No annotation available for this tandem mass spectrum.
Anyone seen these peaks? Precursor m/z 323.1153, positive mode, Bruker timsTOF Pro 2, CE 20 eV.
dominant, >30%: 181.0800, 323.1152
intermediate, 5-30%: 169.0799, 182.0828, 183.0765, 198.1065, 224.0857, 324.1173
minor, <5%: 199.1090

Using [M+H]+, the arithmetic 323.1153 - 1.0073 gives 322.1080 Da for M.
Taking C12H17F3N4OS from the 62 candidates at 10 ppm (+1.6 ppm error, RDBE 5).
Interpreting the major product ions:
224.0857 C10H14N3OS+, loss of C2H4F3N
169.0799 C8H13N2S+, loss of C4H5F3N2O
Substructures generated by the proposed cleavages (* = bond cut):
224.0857 *C(=O)NCCc1csc(N2CCCC2)n1
169.0799 *Cc1csc(N2CCCC2)n1
Confirmed: C(=O)(NCCc1csc(N2CCCC2)n1)NCC(F)(F)F (C12H17F3N4OS).
